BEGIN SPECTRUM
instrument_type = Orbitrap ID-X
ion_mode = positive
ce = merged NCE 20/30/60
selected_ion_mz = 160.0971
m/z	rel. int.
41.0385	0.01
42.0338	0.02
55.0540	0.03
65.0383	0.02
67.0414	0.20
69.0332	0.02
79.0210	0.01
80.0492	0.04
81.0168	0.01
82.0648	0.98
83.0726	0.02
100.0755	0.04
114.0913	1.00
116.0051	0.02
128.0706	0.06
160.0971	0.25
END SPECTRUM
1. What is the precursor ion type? [M+H]+
2. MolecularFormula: C7H13NO3
3. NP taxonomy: Alkaloids; Ornithine alkaloids
4. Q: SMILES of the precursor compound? COC1CC(C(=O)O)N(C)C1
5. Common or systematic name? (2S,4S)-4-Methoxy-1-methylpyrrolidine-2-carboxylic acid
